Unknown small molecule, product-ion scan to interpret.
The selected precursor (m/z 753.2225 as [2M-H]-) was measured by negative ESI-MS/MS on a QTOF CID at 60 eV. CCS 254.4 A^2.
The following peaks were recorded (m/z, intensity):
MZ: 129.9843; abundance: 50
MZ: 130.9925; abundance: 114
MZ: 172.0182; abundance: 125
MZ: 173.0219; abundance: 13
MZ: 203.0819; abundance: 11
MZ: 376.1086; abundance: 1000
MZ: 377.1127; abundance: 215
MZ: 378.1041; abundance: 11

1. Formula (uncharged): C16H19N5O4S
2. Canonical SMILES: CNC(=O)c1cccc(C(=O)N2CCN(S(=O)(=O)c3cc[nH]n3)CC2)c1
